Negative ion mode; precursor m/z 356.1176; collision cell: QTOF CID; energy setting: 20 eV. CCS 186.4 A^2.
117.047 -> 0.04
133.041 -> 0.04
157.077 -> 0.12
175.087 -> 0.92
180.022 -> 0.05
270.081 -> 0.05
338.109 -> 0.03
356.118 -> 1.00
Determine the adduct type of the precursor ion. [M-H]-. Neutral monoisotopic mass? 357.1244. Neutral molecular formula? C19H20ClN3O2. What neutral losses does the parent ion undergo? H2O (water) to 338.109. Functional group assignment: amide; lactam; aniline nitrogen; benzene ring; aryl chloride. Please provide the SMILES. Cc1cc(Cl)ccc1NCC(=O)N1c2ccccc2NC(=O)C1(C)C.
